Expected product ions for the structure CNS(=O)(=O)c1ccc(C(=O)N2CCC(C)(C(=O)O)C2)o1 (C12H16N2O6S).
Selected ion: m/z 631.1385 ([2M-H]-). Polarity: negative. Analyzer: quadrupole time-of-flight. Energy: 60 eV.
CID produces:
#peak_mz;intensity;assignment
271.076;100.0;C11H15N2O4S-
160.008;68.1;C5H6NO3S-
96.046;44.7;C5H6NO-
112.040;20.4;C5H6NO2-
84.045;10.3;C4H6NO-
81.025;8.9;
192.086;6.5;
178.087;3.4;C10H12NO2-
